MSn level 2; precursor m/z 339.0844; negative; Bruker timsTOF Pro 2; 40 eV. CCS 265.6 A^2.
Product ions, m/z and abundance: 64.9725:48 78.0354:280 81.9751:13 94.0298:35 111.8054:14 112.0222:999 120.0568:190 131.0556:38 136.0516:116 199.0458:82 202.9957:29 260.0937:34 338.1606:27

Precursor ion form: [M-H]-
Which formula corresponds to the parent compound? C15H20N2O3S2
Structure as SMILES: COc1c(C)cc(S(=O)(=O)NCc2nc(C)c(C)s2)cc1C
